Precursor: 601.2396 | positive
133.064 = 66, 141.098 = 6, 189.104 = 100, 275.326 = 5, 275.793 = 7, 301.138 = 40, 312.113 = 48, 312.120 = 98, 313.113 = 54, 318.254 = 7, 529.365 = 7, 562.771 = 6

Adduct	[2M+Na]+
Neutral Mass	289.1249
Formula	C15H19N3OS
Fragments	133.064 C9H9O+
Smiles	CC(C)Cc1nnc(NCc2ccc3c(c2)CCO3)s1
Name	N-[(2,3-dihydro-1-benzofuran-5-yl)methyl]-5-(2-methylpropyl)-1,3,4-thiadiazol-2-amine
Instrument	Bruker timsTOF Pro 2
Collision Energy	60 eV
Ccs	236.2
